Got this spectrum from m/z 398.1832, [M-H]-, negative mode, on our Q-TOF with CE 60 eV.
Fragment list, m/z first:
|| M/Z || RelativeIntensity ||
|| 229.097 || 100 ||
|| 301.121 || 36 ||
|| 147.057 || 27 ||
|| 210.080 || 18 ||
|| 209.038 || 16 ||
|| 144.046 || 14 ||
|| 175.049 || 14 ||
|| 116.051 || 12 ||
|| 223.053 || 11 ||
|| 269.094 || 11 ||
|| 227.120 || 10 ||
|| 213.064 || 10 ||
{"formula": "C20H25N5O4", "groups": "ester, amide, methoxy, benzene ring, piperidine", "smiles": "COC(=O)C1CCCCN1C(=O)c1cccc(NC(=O)CCc2cn(C)nn2)c1"}
